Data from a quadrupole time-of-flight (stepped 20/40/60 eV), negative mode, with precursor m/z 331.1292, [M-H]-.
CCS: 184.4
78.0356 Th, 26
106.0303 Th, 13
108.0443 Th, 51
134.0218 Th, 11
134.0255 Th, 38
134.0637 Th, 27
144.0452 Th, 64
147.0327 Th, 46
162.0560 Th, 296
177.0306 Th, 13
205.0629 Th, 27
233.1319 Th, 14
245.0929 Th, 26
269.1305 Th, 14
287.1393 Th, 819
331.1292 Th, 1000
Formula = C17H20N2O5
Precursor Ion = C17H19N2O5-
Smiles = CC1Oc2c(cccc2C(=O)N2CC(C(=O)O)CCC2C)NC1=O
